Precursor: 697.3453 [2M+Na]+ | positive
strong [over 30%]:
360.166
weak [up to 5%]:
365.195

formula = C20H23N3O2
instrument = Bruker timsTOF Pro 2
collision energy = stepped 20/40/60 eV
ccs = 246.3
